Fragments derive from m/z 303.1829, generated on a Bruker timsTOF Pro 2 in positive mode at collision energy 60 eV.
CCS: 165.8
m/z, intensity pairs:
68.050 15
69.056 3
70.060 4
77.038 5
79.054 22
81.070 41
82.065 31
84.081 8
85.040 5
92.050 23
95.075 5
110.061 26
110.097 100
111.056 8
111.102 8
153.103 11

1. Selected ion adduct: [M+H]+
2. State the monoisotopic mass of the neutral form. 302.1743
3. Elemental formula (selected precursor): C16H23N4O2+
4. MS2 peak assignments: 110.097 C7H12N+, 110.061 C6H8NO+, 92.050 C6H6N+, 82.065 C5H8N+, 81.070 C6H9+
5. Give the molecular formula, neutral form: C16H22N4O2
6. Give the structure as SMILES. Cc1cccc(OC2CCN(C(C)c3nnc(C)o3)CC2)n1
